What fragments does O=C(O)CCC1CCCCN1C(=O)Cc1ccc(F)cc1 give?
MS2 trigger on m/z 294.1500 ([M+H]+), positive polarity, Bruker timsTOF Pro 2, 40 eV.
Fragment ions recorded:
109.046 | 32% = C7H6F+
122.097 | 3%
123.081 | 2%
140.108 | 100% = C8H14NO+
158.118 | 5% = C8H16NO2+
CCS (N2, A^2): 166.1
